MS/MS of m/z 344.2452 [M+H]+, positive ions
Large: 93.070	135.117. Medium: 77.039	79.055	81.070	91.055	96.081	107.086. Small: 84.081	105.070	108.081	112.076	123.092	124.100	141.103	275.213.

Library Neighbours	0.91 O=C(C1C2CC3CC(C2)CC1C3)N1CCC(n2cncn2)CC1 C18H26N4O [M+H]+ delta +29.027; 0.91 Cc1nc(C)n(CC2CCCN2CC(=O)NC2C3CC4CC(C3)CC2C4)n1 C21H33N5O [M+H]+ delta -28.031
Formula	C19H29N5O
Fragments	135.117 C10H15+; 107.086 C8H11+; 96.081 C6H10N+; 93.070 C7H9+; 79.055 C6H7+
Smiles	O=C(CN1CCCC1Cn1ccnn1)NC1C2CC3CC(C2)CC1C3
Name	N-(adamantan-2-yl)-2-[(2S)-2-[(1H-1,2,3-triazol-1-yl)methyl]pyrrolidin-1-yl]acetamide
Instrument	Bruker timsTOF Pro 2
Collision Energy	60 eV
Ccs	190.0
